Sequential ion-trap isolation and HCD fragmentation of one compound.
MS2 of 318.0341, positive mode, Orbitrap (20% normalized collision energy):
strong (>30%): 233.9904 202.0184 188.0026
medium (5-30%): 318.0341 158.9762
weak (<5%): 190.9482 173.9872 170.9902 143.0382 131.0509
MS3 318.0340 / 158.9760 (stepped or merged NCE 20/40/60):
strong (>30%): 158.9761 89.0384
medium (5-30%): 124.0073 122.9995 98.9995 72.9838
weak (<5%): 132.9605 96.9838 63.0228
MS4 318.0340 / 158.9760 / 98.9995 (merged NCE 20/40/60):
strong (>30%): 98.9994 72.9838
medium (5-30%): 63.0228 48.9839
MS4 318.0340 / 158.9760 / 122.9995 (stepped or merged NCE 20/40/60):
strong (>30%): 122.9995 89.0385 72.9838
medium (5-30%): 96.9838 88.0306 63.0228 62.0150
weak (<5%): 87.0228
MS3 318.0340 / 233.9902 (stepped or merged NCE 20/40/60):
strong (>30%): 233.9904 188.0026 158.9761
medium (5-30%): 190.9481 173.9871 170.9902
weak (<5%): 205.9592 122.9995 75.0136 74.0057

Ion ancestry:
C11H14Cl2N5S+, minus C4H9N5S gives C7H5Cl2+, minus C2HCl gives C5H4Cl+
C11H14Cl2N5S+, minus C4H9N5S gives C7H5Cl2+, minus ClH gives C7H4Cl+
C11H14Cl2N5S+, minus C2H4N4 gives C9H10Cl2NS+
Identify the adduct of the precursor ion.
[M+H]+
Molecular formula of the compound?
C11H13Cl2N5S
Candidate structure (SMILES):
Cn1nnnc1SCCNCc1c(Cl)cccc1Cl
